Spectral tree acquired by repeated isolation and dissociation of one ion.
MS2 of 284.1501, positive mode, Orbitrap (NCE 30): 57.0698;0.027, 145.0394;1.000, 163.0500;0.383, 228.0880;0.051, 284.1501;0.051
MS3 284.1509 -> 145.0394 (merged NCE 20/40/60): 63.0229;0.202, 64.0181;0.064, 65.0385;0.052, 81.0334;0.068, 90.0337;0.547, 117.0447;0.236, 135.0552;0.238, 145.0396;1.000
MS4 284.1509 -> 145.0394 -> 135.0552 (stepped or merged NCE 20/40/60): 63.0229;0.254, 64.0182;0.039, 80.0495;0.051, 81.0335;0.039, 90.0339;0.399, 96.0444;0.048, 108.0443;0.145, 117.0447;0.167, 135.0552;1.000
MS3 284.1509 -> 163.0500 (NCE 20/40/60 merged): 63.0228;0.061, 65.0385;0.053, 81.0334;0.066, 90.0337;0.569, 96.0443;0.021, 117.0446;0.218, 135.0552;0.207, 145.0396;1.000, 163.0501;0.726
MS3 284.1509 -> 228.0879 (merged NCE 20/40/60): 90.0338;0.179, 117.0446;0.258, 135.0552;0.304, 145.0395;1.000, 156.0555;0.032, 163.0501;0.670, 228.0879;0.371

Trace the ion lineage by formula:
C15H18N5O+ -(C7H13N3)-> C8H5N2O+
C15H18N5O+ -(C4H8)-> C11H10N5O+
adduct: [M+H]+
formula: C15H17N5O
smiles: c1(NC(=O)c2ncn3ccccc23)cnn(CC(C)C)c1
